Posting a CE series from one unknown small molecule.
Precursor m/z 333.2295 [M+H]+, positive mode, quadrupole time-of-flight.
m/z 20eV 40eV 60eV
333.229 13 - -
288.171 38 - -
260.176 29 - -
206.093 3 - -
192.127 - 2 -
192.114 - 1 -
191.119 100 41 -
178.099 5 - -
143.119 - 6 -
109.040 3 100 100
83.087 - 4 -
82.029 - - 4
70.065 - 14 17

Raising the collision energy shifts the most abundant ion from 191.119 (C11H15N2O+) to 109.040 (C5H5N2O+).
1. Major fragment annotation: 288.171 C16H22N3O2+; 260.176 C15H22N3O+; 191.119 C11H15N2O+; 109.040 C5H5N2O+; 70.065 C4H8N+
2. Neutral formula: C18H28N4O2
3. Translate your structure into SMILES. Cc1c(C(=O)N2CCCC2C(=O)N(C)C)cnn1C1CCCCC1
